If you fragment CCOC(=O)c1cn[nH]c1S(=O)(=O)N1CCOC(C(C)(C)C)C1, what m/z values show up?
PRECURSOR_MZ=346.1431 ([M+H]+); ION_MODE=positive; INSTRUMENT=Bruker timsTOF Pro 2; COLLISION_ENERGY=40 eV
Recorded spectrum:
**> 30 %** 200.0132
**5–30 %** 120.0561 / 126.0922 [C7H12NO+] / 141.1155 [C8H15NO+] / 155.9869 [C4H2N3O2S+] / 158.9866 [C4H3N2O3S+] / 174.9815 [C4H3N2O4S+]
**≤ 5 %** 68.0142 / 94.0407 / 95.0245 [C4H3N2O+] / 126.9966 / 128.1076 [C7H14NO+] / 142.9916 [C4H3N2O2S+]
Collision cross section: 179.6
